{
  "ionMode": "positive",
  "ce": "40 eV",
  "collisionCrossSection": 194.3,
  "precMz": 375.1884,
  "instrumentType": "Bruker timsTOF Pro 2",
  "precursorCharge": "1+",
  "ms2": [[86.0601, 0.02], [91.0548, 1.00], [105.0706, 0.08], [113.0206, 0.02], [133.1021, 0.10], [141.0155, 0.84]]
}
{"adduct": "[M+H-H2O]+", "formula": "C24H25FN2O2", "smiles": "CN(CC1(O)CCN(Cc2ccccc2)C1)C(=O)c1ccc(F)c2ccccc12"}
